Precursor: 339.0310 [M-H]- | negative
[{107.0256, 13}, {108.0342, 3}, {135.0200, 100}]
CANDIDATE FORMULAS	C15H14Cl2N2O3 (+0.4 ppm), C15H13ClO7 (+9.7 ppm), C9H12ClF2N6O2P (-9.8 ppm); 133 CHNOPSFCl formulas within 10 ppm
FORMULA	C15H14Cl2N2O3
FRAGMENTS	135.0200 C6H3N2O2-; 107.0256 C5H3N2O-
GROUPS	amide, methoxy, benzene ring, pyridine, aryl chloride
SMILES	c1cc(Cl)c(Cl)cc1Cn1cc(NC(=O)COC)ccc1=O
INSTRUMENT	Bruker timsTOF Pro 2
COLLISION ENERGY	60 eV
CCS	181.5
